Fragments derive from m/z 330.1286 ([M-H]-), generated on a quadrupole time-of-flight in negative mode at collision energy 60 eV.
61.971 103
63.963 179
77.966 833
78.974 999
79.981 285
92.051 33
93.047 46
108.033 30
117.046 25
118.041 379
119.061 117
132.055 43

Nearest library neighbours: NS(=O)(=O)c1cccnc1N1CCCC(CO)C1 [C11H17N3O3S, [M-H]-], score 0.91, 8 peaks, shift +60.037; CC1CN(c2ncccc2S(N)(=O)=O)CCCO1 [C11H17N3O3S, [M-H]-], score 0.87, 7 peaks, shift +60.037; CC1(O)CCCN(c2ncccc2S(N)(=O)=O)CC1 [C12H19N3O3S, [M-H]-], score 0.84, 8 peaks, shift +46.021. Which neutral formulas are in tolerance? C17H21N3O2S (+1.3 ppm), C15H23FNO4P (+3.0 ppm), C14H19F2N3O4 (+4.6 ppm), C14H22ClF4NO (+9.9 ppm); 53 CHNOPSFCl formulas within 10 ppm. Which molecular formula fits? C17H21N3O2S. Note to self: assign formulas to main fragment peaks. 119.061 C7H7N2-, 93.047 C5H5N2-, 79.981 H2NO2S-, 78.974 HNO2S-, 77.966 NO2S-, 63.963 O2S-, 61.971 NOS-. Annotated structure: Cc1ccccc1C1CCN(c2ncccc2S(N)(=O)=O)CC1.
